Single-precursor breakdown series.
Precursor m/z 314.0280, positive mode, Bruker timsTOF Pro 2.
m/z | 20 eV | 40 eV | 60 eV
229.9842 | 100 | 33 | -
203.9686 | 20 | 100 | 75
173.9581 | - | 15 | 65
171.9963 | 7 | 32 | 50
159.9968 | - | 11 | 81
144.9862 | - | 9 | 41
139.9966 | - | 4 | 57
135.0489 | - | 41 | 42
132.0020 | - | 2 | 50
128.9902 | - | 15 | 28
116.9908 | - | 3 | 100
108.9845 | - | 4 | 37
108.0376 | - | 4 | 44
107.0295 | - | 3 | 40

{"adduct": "[M+H]+", "fragments": "229.9842 C9H6ClFNOS+, 203.9686 C7H4ClFNOS+, 173.9581 C6H2ClFNS+, 139.9966 C6H3FNS+", "formula": "C11H9ClFN5OS", "smiles": "CC(Sc1nc2cc(F)cc(Cl)c2o1)c1nnnn1C"}
